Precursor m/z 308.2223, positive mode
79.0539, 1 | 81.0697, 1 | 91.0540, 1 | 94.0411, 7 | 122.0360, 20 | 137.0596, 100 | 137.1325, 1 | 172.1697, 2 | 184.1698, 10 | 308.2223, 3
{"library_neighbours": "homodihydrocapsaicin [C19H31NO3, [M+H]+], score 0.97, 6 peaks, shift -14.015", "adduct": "[M+H]+", "neutral_mass": "307.2147", "formula": "C18H29NO3", "fragments": "184.1698 C11H22NO+, 137.0596 C8H9O2+, 122.0360 C7H6O2+, 94.0411 C6H6O+", "groups": "amide, phenol, methoxy, benzene ring", "name": "Dihydrocapsaicin", "smiles": "COc1cc(CNC(=O)CCCCCCC(C)C)ccc1O", "instrument": "Orbitrap ID-X", "collision_energy": "merged NCE 15/20/60"}
